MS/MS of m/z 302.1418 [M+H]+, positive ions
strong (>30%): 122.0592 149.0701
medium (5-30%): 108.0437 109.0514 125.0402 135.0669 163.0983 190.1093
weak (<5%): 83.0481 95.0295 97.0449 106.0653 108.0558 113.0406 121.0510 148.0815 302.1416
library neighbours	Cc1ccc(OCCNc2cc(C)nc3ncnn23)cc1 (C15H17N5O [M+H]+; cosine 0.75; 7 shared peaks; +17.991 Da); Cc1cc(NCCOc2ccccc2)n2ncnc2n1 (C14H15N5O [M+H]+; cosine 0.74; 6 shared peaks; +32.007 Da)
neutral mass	301.1339
candidate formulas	C12H17F2N5O2 (-1.7 ppm), C15H16FN5O (+2.1 ppm), C12H22F3NO2S (+7.3 ppm); 30 CHNOPSFCl formulas within 10 ppm
formula	C15H16FN5O
fragments	135.0669 C6H7N4+; 125.0402 C7H6FO+; 113.0406 C6H6FO+
smiles	Cc1cc(NCC(C)Oc2cccc(F)c2)n2ncnc2n1
instrument	Bruker timsTOF Pro 2
collision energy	40 eV
ccs	168.5
